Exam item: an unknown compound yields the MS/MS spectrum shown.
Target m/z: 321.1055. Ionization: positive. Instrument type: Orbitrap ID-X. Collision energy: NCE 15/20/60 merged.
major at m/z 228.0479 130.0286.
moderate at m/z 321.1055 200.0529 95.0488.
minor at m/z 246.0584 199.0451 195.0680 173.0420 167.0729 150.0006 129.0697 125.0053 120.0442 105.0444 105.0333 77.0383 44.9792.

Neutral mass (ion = [M+H]+): 321.1055 - 1.0073 = 320.0982 Da.
33 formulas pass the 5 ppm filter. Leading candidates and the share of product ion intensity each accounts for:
C11H12N8O4 +0.2 ppm, 95%
C19H16N2OS -0.3 ppm, 99%
C9H14F2N8OS +0.9 ppm, 99%
C11H18ClFN6S -1.2 ppm, 91%
C16H17FN2O2S -3.9 ppm, 100%
Equal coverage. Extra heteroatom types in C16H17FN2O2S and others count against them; C19H16N2OS stands (-0.3 ppm, RDBE 13).
Fragments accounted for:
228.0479 C13H10NOS+, loss of C6H7N
200.0529 C12H10NS+, loss of C7H7NO
130.0286 C8H4NO+, loss of C11H13NS
120.0442 C7H6NO+, loss of C12H11NS
77.0383 C6H5+, loss of C13H12N2OS; phenyl
Fragment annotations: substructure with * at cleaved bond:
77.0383 *c1ccccc1
Taken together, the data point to Cc1ccc(C2Nc3ccccc3C(=O)N2c2ccccc2)s1 (C19H16N2OS).
Classification: Diazanaphthalenes / Benzodiazines
